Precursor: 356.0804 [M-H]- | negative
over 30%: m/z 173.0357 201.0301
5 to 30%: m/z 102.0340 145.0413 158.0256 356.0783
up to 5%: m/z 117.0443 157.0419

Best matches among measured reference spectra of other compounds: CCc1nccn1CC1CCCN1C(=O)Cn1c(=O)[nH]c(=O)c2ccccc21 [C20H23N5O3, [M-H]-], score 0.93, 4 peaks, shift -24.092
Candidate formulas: C18H16ClN3O3 (-1.0 ppm), C15H16FNO8 (+4.7 ppm), C12H20FNO8S (-4.7 ppm), C16H12F5N3O (-6.7 ppm); 99 CHNOPSFCl formulas within 10 ppm
Identify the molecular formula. C18H16ClN3O3
Structure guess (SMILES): CN(Cc1ccc(Cl)cc1)C(=O)Cn1c(=O)[nH]c(=O)c2ccccc21
Which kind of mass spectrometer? Bruker timsTOF Pro 2
CE: 40 eV
CCS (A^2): 259.0
